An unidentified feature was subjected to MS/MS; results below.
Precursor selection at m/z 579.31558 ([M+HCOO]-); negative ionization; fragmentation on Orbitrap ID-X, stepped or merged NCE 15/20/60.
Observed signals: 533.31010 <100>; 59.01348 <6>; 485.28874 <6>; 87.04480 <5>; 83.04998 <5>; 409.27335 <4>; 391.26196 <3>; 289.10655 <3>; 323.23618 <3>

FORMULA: C30H46O8
SMILES: CC1(CO)CC(O)C2(C(=O)O)CCC34CC3(C=CC3C5(C)C(O)C(O)C(O)C(C)(CO)C5CCC34C)C2C1
